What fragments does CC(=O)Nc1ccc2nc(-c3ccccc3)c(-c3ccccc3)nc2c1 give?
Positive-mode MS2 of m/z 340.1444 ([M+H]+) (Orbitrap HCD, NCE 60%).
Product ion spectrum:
95.049 4
117.045 5
135.055 4
220.087 100 C14H10N3+
221.071 23
262.098 9 C16H12N3O+
298.134 51 C20H16N3+
299.118 10
